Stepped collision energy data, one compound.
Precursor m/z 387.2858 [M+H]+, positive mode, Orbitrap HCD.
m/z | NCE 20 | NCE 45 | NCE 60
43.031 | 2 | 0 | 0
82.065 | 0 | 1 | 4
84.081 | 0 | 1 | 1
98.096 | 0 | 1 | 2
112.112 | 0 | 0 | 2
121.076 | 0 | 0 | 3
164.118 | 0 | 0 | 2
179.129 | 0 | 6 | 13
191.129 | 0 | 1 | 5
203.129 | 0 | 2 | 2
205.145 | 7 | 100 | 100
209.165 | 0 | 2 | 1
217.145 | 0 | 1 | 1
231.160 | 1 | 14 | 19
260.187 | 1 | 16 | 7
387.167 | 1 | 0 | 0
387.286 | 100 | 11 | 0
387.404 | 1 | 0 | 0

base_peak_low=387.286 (C21H35N6O+); base_peak_high=205.145 (C11H17N4+)
{"fragments": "260.187 C14H22N5+, 231.160 C13H19N4+, 205.145 C11H17N4+, 179.129 C9H15N4+", "formula": "C21H34N6O", "smiles": "Cc1nc(N2CCCC2)cc(N2CCN(CC(=O)N3CCCCCC3)CC2)n1"}
